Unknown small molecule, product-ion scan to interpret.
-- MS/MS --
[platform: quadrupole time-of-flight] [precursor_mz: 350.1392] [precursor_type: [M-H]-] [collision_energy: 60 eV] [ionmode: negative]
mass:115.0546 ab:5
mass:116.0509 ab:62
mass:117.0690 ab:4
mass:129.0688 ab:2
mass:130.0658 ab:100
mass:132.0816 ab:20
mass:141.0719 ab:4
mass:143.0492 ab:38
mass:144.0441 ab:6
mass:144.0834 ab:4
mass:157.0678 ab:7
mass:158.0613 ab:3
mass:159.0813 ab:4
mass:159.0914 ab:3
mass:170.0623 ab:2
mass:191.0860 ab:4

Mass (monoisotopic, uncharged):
351.1471
From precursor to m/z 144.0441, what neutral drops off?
C12H14O3
Give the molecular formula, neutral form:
C21H21NO4
Best-matching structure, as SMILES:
O=C(O)CC1CN(C(=O)C2COCC2c2ccccc2)c2ccccc21
